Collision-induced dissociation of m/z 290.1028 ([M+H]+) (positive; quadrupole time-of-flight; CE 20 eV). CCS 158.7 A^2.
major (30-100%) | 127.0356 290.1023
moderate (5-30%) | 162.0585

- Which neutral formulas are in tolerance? C10H18F3NO3S (-1.5 ppm), C13H17F2NO2S (+2.5 ppm), C8H13ClFN9 (-3.9 ppm), C9H17F2NO7 (-6.2 ppm); 33 CHNOPSFCl formulas within 10 ppm
- Predicted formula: C13H17F2NO2S
- Formula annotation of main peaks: 162.0585 C6H12NO2S+; 127.0356 C7H5F2+
- Sum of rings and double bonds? 5
- SMILES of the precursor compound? CCN(Cc1cccc(F)c1F)C1CCS(=O)(=O)C1
